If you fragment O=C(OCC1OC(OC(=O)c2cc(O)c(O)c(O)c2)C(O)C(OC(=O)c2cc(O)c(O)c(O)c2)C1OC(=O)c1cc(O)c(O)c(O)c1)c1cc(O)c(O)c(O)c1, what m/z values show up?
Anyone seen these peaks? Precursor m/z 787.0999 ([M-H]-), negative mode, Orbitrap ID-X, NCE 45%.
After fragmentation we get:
123.009 6
124.017 4
125.024 22
166.999 4
168.006 6
169.014 100
193.014 2
211.025 4
295.045 4
313.056 9
